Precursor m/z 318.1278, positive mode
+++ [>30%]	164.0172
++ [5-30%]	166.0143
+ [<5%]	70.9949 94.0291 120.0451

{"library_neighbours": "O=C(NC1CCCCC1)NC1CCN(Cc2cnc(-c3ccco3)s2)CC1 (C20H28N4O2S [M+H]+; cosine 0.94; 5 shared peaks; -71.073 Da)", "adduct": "[M+H]+", "candidate_formulas": "C10H18F3N3O5 (+2.1 ppm), C16H19N3O2S (+2.3 ppm), C10H21F2N3O4S (-4.9 ppm); 50 CHNOPSFCl formulas within 10 ppm", "formula": "C16H19N3O2S", "fragments": "164.0172 C8H6NOS+", "smiles": "O=C(NC1CC1)C1CCCN1Cc1cnc(-c2ccco2)s1", "name": "N-cyclopropyl-1-{[2-(furan-2-yl)-1,3-thiazol-5-yl]methyl}pyrrolidine-2-carboxamide", "instrument": "Bruker timsTOF Pro 2", "collision_energy": "40 eV", "ccs": "174.4"}
